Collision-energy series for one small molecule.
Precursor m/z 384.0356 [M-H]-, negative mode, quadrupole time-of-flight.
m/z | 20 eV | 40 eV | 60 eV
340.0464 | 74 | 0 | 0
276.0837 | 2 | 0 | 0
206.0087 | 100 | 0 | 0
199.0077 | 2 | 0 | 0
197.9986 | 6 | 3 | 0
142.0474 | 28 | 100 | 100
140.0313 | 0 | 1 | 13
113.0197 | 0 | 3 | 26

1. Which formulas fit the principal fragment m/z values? 340.0464 C15H12F2NO4S-, 142.0474 C7H6F2N-, 140.0313 C7H4F2N-, 113.0197 C6H3F2-
2. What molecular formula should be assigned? C16H13F2NO6S
3. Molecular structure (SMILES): c12c(cc(S(=O)(=O)N(C)c3ccc(F)c(F)c3)cc1C(=O)O)OCCO2
4. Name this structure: 7-[(3,4-difluorophenyl)(methyl)sulfamoyl]-2,3-dihydro-1,4-benzodioxine-5-carboxylic acid
